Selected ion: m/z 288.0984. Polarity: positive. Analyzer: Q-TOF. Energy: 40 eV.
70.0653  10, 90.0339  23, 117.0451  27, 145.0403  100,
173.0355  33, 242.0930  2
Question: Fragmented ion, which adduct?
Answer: [M+H]+
Question: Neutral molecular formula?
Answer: C14H13N3O4
Question: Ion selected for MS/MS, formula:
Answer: C14H14N3O4+
Question: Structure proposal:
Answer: OC(=O)C1CCCN1C(=O)c1n[nH]c(=O)c2ccccc12
